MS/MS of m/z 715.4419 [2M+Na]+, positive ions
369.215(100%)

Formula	C20H30N2O3
Instrument	Bruker timsTOF Pro 2
Collision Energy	stepped 20/40/60 eV
Ccs	272.6
